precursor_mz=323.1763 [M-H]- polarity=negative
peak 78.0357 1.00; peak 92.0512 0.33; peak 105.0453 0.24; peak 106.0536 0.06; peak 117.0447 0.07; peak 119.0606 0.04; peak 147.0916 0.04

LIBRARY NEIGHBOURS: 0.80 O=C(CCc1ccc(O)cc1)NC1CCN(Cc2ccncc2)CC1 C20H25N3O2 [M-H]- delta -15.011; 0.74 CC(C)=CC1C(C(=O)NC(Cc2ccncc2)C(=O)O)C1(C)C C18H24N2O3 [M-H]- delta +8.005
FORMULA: C20H24N2O2
FRAGMENTS: 105.0453 C6H5N2-, 92.0512 C6H6N-, 78.0357 C5H4N-
SMILES: CCCN(Cc1ncccc1C(=O)O)C1CCc2ccccc2C1
INSTRUMENT: Bruker timsTOF Pro 2
COLLISION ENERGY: 60 eV
CCS: 182.6
